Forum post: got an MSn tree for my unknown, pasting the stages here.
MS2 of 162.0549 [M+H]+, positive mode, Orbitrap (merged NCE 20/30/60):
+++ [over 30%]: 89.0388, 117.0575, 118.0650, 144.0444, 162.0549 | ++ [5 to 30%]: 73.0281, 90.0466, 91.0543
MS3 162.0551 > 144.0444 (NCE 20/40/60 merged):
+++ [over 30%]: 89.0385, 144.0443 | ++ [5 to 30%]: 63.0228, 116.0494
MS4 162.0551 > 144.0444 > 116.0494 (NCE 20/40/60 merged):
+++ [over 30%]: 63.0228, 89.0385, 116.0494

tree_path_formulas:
C9H8NO2+ -(H2O)-> C9H6NO+ -(CO)-> C8H6N+
1. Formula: C9H7NO2
2. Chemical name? Indolizine-1-carboxylic acid
3. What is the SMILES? O=C(O)c1ccn2ccccc12
